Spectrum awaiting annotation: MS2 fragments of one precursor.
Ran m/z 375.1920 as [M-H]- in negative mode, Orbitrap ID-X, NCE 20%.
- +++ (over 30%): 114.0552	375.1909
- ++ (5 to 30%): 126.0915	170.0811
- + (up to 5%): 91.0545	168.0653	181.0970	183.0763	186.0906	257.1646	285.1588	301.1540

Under [M-H]-, neutral M equals 375.1920 + 1.0073 = 376.1993 Da.
Searched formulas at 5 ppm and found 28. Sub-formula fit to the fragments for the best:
C15H29ClN6O3 +0.8 ppm, 97%
C14H29N6O4P +1.3 ppm, 100%
C20H28N2O5 -1.5 ppm, 100%
C13H28N8O3S -3.3 ppm, 100%
Parsimony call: C20H28N2O5 (-1.5 ppm, RDBE 8) beats C14H29N6O4P, which covers the fragments equally but needs more heteroatom kinds.
Assigned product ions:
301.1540 C17H21N2O3-, loss of C3H6O2
257.1646 C16H21N2O-, loss of C4H6O4
183.0763 C8H11N2O3-, loss of C12H16O2
181.0970 C9H13N2O2-, loss of C11H14O3
170.0811 C8H12NO3-, loss of C12H15NO2
126.0915 C7H12NO-, loss of C13H15NO4
114.0552 C5H8NO2-, loss of C15H19NO3
91.0545 C7H7-, loss of C13H20N2O5
Product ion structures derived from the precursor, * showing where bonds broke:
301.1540 *C(CCc1ccccc1)NC(C)C(=O)N1CCCC1C(=O)O
257.1646 *C(CCc1ccccc1)NC(C)C(=O)N1CCCC1*
183.0763 *NC(C)C(=O)N1CCCC1C(=O)O
170.0811 *C(C)C(=O)N1CCCC1C(=O)O
The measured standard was enalapril (C20H28N2O5), SMILES CCOC(=O)C(CCc1ccccc1)NC(C)C(=O)N1CCCC1C(=O)O.
Which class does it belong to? Carboxylic acids and derivatives / Amino acids, peptides, and analogues
